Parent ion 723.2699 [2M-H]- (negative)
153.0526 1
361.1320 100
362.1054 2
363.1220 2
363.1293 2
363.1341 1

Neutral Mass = 362.1388
Formula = C15H21F3N4OS
Fragments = 361.1320 C15H20F3N4OS-
Instrument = Bruker timsTOF Pro 2
Collision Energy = 20 eV
Ccs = 255.9
